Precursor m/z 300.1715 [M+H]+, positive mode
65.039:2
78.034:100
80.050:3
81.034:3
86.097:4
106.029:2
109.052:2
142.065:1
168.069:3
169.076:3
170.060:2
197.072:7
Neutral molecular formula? C17H21N3O2. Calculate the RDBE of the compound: 9. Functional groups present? amide; tertiary amine; pyridine; piperidine; furan. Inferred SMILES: O=C(NCC(c1ccco1)N1CCCCC1)c1ccccn1. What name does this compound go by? N-[2-(furan-2-yl)-2-(piperidin-1-yl)ethyl]pyridine-2-carboxamide. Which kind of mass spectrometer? Bruker timsTOF Pro 2. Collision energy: 60 eV. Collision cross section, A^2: 168.8.
